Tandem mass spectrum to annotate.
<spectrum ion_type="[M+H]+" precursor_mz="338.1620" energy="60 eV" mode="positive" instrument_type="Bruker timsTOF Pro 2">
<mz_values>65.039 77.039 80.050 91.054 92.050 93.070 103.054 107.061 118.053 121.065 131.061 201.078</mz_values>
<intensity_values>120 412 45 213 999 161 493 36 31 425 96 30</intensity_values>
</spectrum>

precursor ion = C18H20N5O2+
fragments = 121.065 C8H9O+, 103.054 C8H7+, 92.050 C6H6N+, 91.054 C7H7+, 77.039 C6H5+
formula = C18H19N5O2
groups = phenol; urea; benzene ring; pyridine; pyrazole
smiles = O=C(NCCc1ccccc1O)Nc1ccn(Cc2ccccn2)n1
